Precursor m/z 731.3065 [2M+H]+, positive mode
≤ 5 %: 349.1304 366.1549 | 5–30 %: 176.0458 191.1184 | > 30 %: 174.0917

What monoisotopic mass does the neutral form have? 365.1488. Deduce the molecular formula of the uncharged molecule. C19H19N5O3. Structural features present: amide, lactam, benzene ring, pyridine, pyrazole. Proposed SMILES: Cn1ncc2c(O)c(C(=O)NCc3cccc(N4CCCC4=O)c3)cnc21. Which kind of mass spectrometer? Bruker timsTOF Pro 2. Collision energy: 60 eV. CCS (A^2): 255.0.
